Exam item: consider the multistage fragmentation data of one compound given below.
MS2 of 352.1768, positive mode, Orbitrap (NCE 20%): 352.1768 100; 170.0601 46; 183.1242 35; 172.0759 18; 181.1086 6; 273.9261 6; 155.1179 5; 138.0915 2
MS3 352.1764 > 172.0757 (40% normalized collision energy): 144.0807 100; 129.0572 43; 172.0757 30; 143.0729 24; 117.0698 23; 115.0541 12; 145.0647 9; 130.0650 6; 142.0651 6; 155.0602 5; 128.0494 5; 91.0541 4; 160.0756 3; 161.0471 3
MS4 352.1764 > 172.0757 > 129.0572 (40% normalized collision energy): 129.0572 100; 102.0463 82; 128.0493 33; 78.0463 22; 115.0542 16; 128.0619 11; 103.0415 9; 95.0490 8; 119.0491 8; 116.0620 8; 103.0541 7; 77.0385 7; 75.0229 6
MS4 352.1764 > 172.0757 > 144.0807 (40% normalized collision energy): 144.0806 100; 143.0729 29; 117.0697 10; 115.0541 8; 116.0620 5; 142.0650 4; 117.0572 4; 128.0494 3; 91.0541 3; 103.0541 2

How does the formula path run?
C19H22N5O2+ -(C8H12N4O)-> C11H10NO+ -(C2H3O)-> C9H7N+
C19H22N5O2+ -(C8H12N4O)-> C11H10NO+ -(CO)-> C10H10N+
{"adduct": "[M+H]+", "formula": "C19H21N5O2", "smiles": "COCCn1nnc2c1CCN(C(=O)c1cnc3ccccc3c1C)C2"}
